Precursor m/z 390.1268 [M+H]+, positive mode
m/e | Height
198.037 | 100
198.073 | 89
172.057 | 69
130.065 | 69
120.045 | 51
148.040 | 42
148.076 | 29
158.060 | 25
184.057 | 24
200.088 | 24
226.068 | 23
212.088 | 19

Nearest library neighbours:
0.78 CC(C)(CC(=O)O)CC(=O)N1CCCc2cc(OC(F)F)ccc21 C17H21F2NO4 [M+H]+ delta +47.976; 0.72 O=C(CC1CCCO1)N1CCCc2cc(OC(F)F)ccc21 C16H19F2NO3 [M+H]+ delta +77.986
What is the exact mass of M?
389.1187
Determine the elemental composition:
C19H17F2N3O4
What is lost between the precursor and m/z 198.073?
C9H8N2O3
Proposed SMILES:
c1(OC(F)F)ccc2c(c1)CCCN2C(=O)CCc1nc(-c2ccco2)no1
What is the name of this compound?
1-[6-(difluoromethoxy)-1,2,3,4-tetrahydroquinolin-1-yl]-3-[3-(furan-2-yl)-1,2,4-oxadiazol-5-yl]propan-1-one
Instrument:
Bruker timsTOF Pro 2
Collision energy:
60 eV
Collision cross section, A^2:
193.1
